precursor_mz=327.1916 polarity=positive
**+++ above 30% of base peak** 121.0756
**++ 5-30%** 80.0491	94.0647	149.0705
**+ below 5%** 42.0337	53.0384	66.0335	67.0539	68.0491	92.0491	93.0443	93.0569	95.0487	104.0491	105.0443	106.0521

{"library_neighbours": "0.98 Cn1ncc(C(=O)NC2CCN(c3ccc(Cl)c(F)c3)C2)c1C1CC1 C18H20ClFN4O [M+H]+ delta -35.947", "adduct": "[M+H]+", "candidate_formulas": "C16H32ClFOS (-1.0 ppm), C9H26N8O3S (-1.6 ppm), C17H22N6O (-3.6 ppm), C19H25F3O (-4.4 ppm); 17 CHNOPSFCl formulas within 5 ppm", "formula": "C17H22N6O", "precursor_ion": "C17H23N6O+", "fragments": "149.0705 C8H9N2O+, 121.0756 C7H9N2+, 106.0521 C6H6N2+, 105.0443 C6H5N2+, 94.0647 C6H8N+, 93.0569 C6H7N+, 93.0443 C5H5N2+, 80.0491 C5H6N+", "name": "4-[1-(5-cyclopropyl-1-methyl-1H-pyrazole-4-carbonyl)piperidin-3-yl]pyrimidin-2-amine", "smiles": "Cn1ncc(C(=O)N2CCCC(c3ccnc(N)n3)C2)c1C1CC1", "instrument": "Orbitrap ID-X", "collision_energy": "60% (normalized)"}
